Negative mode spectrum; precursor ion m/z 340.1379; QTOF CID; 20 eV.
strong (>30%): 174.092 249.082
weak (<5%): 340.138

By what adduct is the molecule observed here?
[M-H]-
Exact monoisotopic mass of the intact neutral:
341.1449
Possible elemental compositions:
C20H23NO2S (+0.7 ppm), C15H23F4NOS (+4.5 ppm), C20H20FNO3 (+7.2 ppm), C16H19N7S (+8.5 ppm); 48 CHNOPSFCl formulas within 10 ppm
Write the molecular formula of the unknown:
C20H23NO2S
Q: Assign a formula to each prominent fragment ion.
249.082 C13H15NO2S-, 174.092 C11H12NO-
2D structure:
O=C(NCCS(=O)Cc1ccccc1)C1(c2ccccc2)CCC1
